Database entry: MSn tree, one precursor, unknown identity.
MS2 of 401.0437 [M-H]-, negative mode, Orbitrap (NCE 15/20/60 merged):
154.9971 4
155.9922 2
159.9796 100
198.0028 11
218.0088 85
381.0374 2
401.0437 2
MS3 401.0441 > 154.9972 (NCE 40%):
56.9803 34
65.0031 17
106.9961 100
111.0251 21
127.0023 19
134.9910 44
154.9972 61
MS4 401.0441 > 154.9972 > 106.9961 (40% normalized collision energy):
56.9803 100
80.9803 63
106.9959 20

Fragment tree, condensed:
C16H15F2N2O4S2- -(C9H11FN2O3S)-> C7H4FOS- -(CHFO)-> C6H3S-
{"formula": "C16H16F2N2O4S2", "class": "Benzenesulfonamides", "smiles": "C(Oc1c(F)cc(SCCNS(=O)(=O)c2ccccc2)cc1F)C(N)=O", "name": "PEPA"}
